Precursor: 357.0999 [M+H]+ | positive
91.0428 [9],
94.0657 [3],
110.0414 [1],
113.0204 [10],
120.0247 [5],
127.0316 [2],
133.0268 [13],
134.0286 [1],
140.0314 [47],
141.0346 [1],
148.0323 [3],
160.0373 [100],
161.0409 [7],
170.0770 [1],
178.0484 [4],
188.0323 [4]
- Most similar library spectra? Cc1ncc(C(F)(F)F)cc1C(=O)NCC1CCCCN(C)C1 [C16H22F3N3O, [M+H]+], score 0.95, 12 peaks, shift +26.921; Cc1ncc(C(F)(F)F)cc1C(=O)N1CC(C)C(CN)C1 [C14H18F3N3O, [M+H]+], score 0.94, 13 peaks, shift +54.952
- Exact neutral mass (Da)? 356.0919
- Formulas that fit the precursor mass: C11H21ClN4O5S (+1.4 ppm), C15H15F3N4OS (+2.1 ppm), C19H17ClF4 (-8.1 ppm); 115 CHNOPSFCl formulas within 10 ppm
- Elemental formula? C15H15F3N4OS
- Elemental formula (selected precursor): C15H16F3N4OS+
- Determine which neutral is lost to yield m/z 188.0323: C7H11N3S
- What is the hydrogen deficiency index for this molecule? 9
- Any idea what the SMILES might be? Cc1ncc(C(F)(F)F)cc1C(=O)Nc1nc2c(s1)CC(N)CC2
- What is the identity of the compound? N-[(6S)-6-amino-4,5,6,7-tetrahydro-1,3-benzothiazol-2-yl]-2-methyl-5-(trifluoromethyl)pyridine-3-carboxamide
- MS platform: Bruker timsTOF Pro 2
- Energy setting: 60 eV
- CCS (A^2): 184.3
